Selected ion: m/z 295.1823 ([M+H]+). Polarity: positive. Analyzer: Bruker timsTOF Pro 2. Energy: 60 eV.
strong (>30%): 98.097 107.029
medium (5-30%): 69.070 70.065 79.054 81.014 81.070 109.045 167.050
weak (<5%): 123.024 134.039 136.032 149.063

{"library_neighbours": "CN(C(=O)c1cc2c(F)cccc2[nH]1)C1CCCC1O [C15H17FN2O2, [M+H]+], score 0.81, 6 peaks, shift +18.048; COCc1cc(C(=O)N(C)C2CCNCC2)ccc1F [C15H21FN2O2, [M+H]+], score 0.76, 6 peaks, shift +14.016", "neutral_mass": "294.1744", "candidate_formulas": "C17H27O2P (+0.5 ppm), C13H24F2N2O3 (-1.6 ppm), C16H23FN2O2 (+2.3 ppm), C11H24ClFN6 (+5.2 ppm), C13H27FN2O2S (-9.2 ppm); 13 CHNOPSFCl formulas within 10 ppm", "formula": "C16H23FN2O2", "fragments": "167.050 C9H8FO2+; 107.029 C7H4F+; 98.097 C6H12N+; 81.070 C6H9+; 70.065 C4H8N+", "diagnostic_ions": "109.045 = fluorobenzyl", "smiles": "COCc1ccc(C(=O)N(C)C2CCCNCC2)cc1F", "name": "N-(azepan-4-yl)-3-fluoro-4-(methoxymethyl)-N-methylbenzamide"}
